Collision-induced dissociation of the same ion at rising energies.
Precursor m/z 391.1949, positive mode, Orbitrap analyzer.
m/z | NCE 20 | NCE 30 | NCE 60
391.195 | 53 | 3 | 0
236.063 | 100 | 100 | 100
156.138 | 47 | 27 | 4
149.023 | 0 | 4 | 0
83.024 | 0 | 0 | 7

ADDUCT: [M+H]+
FRAGMENTS: 236.063 C11H8F2N3O+, 156.138 C9H18NO+
FORMULA: C20H24F2N4O2
SMILES: Cn1nc(-c2ccc(F)cc2F)cc1NC(=O)N1CCCC2(CCOCC2)C1
